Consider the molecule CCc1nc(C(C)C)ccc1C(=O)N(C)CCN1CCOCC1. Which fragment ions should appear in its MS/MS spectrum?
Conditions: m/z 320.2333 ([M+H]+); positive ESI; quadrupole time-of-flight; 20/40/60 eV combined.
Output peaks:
(233.165,100) <C14H21N2O+>
(176.107,27) <C11H14NO+>
(320.233,27) <C18H30N3O2+>
(148.112,16) <C10H14N+>
(133.089,15) <C9H11N+>
(132.081,12) <C9H10N+>
(178.123,4) <C11H16NO+>
(160.076,3) <C10H10NO+>
(189.103,3) <C11H13N2O+>
(161.083,3) <C10H11NO+>
(147.104,3) <C10H13N+>
(217.134,2) <C13H17N2O+>
Ion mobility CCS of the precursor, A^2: 182.7
